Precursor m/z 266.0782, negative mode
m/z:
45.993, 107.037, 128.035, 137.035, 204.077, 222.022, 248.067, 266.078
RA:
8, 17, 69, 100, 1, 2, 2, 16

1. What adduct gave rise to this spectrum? [M-H]-
2. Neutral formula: C11H13N3O5
3. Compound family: Carboxylic acids and derivatives / Amino acids, peptides, and analogues
4. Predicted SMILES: NC(CCC(=O)Nc1ccc([N+](=O)[O-])cc1)C(=O)O
5. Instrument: Orbitrap ID-X
6. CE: merged NCE 20/30/60
